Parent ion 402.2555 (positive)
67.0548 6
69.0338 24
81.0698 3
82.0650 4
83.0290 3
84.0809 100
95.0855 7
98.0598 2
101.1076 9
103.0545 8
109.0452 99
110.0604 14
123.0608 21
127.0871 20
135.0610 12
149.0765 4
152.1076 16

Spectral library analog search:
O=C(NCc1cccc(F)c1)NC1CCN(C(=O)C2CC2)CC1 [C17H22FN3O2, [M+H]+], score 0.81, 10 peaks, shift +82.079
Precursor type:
[M+H]+
Molecule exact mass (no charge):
401.2479
Which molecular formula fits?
C23H32FN3O2
Elucidated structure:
c1ccc(C2(CNC(=O)NC3CCN(C(=O)C4CC4)CC3)CCCCC2)cc1F
Instrument:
Bruker timsTOF Pro 2
Which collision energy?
60 eV
CCS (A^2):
194.1
